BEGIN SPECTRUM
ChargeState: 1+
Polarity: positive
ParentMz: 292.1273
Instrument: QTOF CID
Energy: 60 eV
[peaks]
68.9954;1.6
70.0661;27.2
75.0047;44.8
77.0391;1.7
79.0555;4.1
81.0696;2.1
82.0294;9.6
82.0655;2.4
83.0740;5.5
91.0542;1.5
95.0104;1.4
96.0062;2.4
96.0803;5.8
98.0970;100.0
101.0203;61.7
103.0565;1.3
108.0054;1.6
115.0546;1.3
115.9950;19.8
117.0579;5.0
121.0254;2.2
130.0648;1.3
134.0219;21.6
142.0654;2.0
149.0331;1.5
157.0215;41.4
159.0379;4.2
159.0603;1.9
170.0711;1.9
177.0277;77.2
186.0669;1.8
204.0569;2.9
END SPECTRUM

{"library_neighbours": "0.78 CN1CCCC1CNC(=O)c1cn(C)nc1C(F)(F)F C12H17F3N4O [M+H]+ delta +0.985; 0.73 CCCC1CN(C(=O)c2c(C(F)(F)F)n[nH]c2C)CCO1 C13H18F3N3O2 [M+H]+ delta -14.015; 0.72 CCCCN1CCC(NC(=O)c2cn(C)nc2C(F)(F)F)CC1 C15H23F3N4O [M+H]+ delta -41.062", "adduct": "[M+H]+", "formula": "C12H16F3N3O2", "precursor_ion": "C12H17F3N3O2+", "fragments": "177.0277 C6H4F3N2O+; 134.0219 C5H3F3N+; 98.0970 C6H12N+; 96.0803 C6H10N+; 70.0661 C4H8N+", "smiles": "O=C(c1c(C(F)(F)F)n[nH]c1C)N1CCCC(C)(O)C1", "name": "3-methyl-1-[5-methyl-3-(trifluoromethyl)-1H-pyrazole-4-carbonyl]piperidin-3-ol"}
